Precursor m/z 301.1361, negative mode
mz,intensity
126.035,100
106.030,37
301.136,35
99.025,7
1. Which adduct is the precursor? [M-H]-
2. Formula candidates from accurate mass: C18H23O2P (-0.6 ppm), C17H19FN2O2 (+1.1 ppm), C12H19F5N2O (+5.4 ppm), C11H21F3N2O4 (-6.5 ppm); 32 CHNOPSFCl formulas within 10 ppm
3. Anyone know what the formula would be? C17H19FN2O2
4. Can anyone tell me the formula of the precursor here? C17H18FN2O2-
5. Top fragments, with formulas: 126.035 C9H4N-; 106.030 C6H4NO-
6. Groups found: amide; benzene ring; pyridine; aryl fluoride
7. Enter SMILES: CCc1ccc(C(C)NC(=O)Cn2cc(F)ccc2=O)cc1
8. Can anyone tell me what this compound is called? N-[1-(4-ethylphenyl)ethyl]-2-(5-fluoro-2-oxo-1,2-dihydropyridin-1-yl)acetamide
9. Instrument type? Bruker timsTOF Pro 2
10. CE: 20 eV
11. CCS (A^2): 177.0
